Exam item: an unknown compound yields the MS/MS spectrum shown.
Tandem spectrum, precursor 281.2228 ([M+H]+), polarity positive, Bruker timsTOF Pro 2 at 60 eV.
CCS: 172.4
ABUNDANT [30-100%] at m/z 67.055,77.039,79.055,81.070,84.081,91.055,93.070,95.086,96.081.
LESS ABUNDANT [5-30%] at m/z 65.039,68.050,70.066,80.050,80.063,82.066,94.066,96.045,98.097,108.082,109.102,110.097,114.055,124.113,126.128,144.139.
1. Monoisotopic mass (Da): 280.2151
2. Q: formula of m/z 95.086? C7H11+
3. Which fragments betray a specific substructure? 84.081 = tetrahydropyridinium (piperidine type)
4. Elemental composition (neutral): C16H28N2O2
5. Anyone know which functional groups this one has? alcohol, urea, piperidine
6. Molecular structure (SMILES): CCC1(CO)CCN(C(=O)NCC2=CCCCC2)CC1
7. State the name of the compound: N-[(cyclohex-1-en-1-yl)methyl]-4-ethyl-4-(hydroxymethyl)piperidine-1-carboxamide
